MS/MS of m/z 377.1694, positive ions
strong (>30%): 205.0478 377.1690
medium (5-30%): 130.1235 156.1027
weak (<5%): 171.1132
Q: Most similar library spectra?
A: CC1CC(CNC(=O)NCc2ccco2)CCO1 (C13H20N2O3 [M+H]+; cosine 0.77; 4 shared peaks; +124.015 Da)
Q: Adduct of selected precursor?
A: [M+H]+
Q: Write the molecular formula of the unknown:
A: C17H23F3N2O4
Q: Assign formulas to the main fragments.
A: 205.0478 C9H8F3O2+, 171.1132 C8H15N2O2+, 156.1027 C8H14NO2+, 130.1235 C7H16NO+
Q: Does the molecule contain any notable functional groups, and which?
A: alcohol, methoxy, urea, benzene ring, pyrrolidine, trifluoromethyl
Q: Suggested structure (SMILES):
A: COc1cccc(OC(F)(F)F)c1CNC(=O)N1CC(C)C(C)(CO)C1
Q: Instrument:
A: Bruker timsTOF Pro 2
Q: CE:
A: 20 eV
Q: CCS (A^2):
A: 183.1
